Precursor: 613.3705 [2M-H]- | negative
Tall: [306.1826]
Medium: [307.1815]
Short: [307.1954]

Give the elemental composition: C16H25N3O3. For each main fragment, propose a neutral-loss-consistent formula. 306.1826 C16H24N3O3-. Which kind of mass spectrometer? Bruker timsTOF Pro 2. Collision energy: 20 eV. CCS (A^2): 243.0.
